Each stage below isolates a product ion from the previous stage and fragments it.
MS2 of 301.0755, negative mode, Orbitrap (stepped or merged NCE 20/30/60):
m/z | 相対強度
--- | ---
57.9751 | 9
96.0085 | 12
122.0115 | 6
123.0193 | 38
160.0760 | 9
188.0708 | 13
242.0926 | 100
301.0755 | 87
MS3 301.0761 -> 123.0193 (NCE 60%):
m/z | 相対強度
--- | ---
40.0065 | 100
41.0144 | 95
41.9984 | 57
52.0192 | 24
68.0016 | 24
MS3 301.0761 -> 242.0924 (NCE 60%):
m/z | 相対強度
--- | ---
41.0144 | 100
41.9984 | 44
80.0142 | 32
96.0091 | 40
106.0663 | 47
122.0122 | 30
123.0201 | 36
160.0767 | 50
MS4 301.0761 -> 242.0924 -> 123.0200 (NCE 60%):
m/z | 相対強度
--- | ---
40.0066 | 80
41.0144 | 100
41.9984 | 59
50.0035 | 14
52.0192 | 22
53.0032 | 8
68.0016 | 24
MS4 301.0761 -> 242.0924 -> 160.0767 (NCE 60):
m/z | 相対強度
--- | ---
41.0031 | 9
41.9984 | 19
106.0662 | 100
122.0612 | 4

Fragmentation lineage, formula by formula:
C14H13N4O2S- -(C9H10N2S)-> C5H3N2O2-
C14H13N4O2S- -(CHNS)-> C13H12N3O2- -(C8H9N)-> C5H3N2O2-
C14H13N4O2S- -(CHNS)-> C13H12N3O2- -(C3H2N2O)-> C10H10NO-
1. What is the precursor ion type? [M-H]-
2. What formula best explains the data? C14H14N4O2S
3. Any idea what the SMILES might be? Cc1ccc(N2CC(C(=O)Nc3nncs3)CC2=O)cc1
